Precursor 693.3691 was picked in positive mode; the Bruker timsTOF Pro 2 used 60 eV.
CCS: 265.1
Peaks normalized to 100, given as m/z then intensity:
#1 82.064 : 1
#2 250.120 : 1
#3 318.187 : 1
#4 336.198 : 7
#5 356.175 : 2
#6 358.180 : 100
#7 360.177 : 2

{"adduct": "[2M+Na]+", "formula": "C19H26FNO3", "smiles": "O=C(COc1cccc(F)c1)N1CCCCC(C2CCOCC2)C1"}
